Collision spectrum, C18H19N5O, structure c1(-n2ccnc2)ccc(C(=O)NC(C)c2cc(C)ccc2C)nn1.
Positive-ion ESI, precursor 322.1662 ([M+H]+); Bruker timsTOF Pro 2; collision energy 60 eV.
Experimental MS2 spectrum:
# >30%
79.0305 [C4H3N2+]
# 5-30%
190.0730 [C8H8N5O+]; 130.0409 [C7H4N3+]; 120.0566 [C6H6N3+]; 105.0709 [C8H9+]; 93.0457; 91.0552 [C7H7+]; 69.0462 [C3H5N2+]
CCS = 195.2
